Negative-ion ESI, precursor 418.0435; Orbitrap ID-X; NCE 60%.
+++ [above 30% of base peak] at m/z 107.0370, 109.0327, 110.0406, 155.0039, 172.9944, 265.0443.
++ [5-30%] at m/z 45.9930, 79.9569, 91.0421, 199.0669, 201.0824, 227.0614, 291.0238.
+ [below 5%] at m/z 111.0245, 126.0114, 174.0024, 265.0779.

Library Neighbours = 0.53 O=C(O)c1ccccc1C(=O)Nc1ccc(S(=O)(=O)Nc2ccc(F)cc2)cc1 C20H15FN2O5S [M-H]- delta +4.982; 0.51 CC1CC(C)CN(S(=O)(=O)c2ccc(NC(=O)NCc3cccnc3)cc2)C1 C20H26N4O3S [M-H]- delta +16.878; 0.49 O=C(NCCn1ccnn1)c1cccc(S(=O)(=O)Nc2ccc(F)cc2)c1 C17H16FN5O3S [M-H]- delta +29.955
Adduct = [M-H]-
Candidate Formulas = C19H15ClFN3O3S (+0.3 ppm), C22H14ClN3O2S (+3.0 ppm), C13H15F5N3O3PS (+3.8 ppm); 134 CHNOPSFCl formulas within 5 ppm
Formula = C19H15ClFN3O3S
Precursor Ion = C19H14ClFN3O3S-
Smiles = O=C(Nc1ccc(Cl)cc1)Nc1ccc(S(=O)(=O)Nc2ccc(F)cc2)cc1
